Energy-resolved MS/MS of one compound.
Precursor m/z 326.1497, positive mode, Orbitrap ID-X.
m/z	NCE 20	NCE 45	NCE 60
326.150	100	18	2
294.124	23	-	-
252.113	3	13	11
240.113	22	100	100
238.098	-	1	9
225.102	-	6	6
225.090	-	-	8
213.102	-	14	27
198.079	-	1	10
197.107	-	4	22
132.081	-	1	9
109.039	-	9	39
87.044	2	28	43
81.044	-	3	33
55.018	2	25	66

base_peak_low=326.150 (C18H20N3O3+); base_peak_high=240.113 (C14H14N3O+)
Adduct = [M+H]+
Fragments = 294.124 C17H16N3O2+, 252.113 C15H14N3O+, 240.113 C14H14N3O+, 87.044 C4H7O2+, 55.018 C3H3O+
Formula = C18H19N3O3
Smiles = c1c(-c2cc3c(=O)n(CCC(=O)OC)ccn3n2)ccc(C)c1C
